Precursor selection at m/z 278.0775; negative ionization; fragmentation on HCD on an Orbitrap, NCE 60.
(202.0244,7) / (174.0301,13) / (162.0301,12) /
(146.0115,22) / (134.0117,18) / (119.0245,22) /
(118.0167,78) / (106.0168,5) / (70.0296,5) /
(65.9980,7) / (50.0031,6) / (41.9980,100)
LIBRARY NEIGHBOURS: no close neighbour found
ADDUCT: [M-H]-
FORMULA: C12H13N3O5
DIAGNOSTIC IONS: 41.9980 = cyanate
GROUPS: carboxylic acid; amide; alcohol; pyridine
SMILES: Cc1noc2ncc(C(=O)NCC(C)(O)C(=O)O)cc12
